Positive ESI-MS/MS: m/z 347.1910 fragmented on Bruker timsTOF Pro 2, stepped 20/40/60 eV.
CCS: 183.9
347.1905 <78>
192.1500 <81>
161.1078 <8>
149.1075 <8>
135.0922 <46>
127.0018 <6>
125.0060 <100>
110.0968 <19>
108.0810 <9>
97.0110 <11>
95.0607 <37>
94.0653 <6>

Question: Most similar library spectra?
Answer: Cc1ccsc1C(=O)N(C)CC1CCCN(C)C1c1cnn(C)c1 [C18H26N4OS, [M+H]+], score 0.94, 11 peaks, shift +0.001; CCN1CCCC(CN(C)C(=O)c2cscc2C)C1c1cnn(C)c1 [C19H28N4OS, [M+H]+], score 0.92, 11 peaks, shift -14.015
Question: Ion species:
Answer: [M+H]+
Question: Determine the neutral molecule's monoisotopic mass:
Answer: 346.1827
Question: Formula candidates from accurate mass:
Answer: C23H23FN2 (-2.3 ppm), C18H26N4OS (+2.9 ppm), C10H22F4N8O (-4.5 ppm); 38 CHNOPSFCl formulas within 10 ppm
Question: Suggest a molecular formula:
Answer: C18H26N4OS
Question: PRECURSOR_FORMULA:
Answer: C18H27N4OS+
Question: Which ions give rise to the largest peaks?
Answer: 192.1500 C11H18N3+, 161.1078 C10H13N2+, 135.0922 C8H11N2+, 125.0060 C6H5OS+, 110.0968 C7H12N+, 108.0810 C7H10N+, 97.0110 C5H5S+, 95.0607 C5H7N2+
Question: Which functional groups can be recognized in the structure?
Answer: amide; tertiary amine; piperidine; thiophene; pyrazole
Question: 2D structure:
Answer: Cc1cscc1C(=O)N(C)CC1CCCN(C)C1c1cnn(C)c1
